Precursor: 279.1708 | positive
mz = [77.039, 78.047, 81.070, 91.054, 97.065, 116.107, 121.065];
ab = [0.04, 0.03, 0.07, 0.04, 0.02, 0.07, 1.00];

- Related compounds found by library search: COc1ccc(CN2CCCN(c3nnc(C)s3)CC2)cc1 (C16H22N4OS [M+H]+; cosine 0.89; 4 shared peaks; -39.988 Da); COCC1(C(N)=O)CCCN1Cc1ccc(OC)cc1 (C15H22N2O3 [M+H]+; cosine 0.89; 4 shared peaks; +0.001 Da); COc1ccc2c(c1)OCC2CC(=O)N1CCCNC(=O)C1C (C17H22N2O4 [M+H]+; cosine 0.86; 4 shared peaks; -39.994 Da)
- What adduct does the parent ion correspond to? [M+H]+
- Give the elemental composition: C15H22N2O3
- Best-matching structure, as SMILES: COc1ccc(CNC(=O)NCCC2CCCO2)cc1
- Instrument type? Bruker timsTOF Pro 2
- Which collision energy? 40 eV
- CCS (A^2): 166.3
